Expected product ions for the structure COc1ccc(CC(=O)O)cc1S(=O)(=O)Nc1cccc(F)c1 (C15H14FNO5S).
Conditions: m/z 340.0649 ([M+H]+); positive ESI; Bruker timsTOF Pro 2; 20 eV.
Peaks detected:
strong (>30%): 121.0651 [C8H9O+] 229.0170 [C9H9O5S+]
medium (5-30%): 119.0494 [C8H7O+] 137.0612 165.0548 [C9H9O3+] 174.0028 [C6H5FNO2S+] 181.0500
